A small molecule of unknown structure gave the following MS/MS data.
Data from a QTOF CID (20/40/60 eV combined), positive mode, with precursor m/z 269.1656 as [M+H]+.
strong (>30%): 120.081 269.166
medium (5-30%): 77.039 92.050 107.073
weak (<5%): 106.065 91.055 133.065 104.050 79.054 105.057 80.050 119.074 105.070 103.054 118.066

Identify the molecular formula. C17H20N2O
What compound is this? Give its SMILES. CCc1ccc(C(=O)NCCc2ccc(C)nc2)cc1
